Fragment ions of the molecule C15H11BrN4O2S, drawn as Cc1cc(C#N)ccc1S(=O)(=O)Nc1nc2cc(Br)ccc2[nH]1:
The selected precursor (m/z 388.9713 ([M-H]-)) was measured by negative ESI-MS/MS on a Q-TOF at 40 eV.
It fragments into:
78.918[13%]; 116.050[68%]; 132.045[27%]; 161.999[3%]; 180.012[26%]; 208.959[25%]; 230.059[5%]; 245.080[5%]; 307.983[11%]; 325.009[100%]
Collision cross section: 179.3
